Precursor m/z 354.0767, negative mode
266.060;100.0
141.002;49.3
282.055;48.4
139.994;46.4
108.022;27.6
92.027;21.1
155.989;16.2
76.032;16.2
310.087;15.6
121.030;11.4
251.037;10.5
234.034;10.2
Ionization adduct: [M-H]-. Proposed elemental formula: C14H17N3O6S. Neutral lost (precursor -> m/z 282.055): C3H4O2. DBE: 8. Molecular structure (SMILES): c1(OC)nn(C)cc1NS(=O)(=O)c1ccc(OCC)c(C(=O)O)c1. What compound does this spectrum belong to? 2-ethoxy-5-[(3-methoxy-1-methyl-1H-pyrazol-4-yl)sulfamoyl]benzoic acid. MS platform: Bruker timsTOF Pro 2. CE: stepped 20/40/60 eV. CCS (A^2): 181.8.
